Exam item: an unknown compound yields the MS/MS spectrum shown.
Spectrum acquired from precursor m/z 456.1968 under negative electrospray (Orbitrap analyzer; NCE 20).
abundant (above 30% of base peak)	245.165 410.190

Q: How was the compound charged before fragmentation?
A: [M+HCOO]-
Q: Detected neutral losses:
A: CH2O2 (formic acid from the adduct) to 410.190
Q: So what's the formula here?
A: C23H29N3O2S
Q: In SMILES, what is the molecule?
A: CSc1cccc(NC(=O)N2CCCC(C)(C(=O)NCc3ccc(C)cc3)C2)c1
Q: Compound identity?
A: 3-METHYL-N3-[(4-METHYLPHENYL)METHYL]-N1-[3-(METHYLSULFANYL)PHENYL]PIPERIDINE-1,3-DICARBOXAMIDE
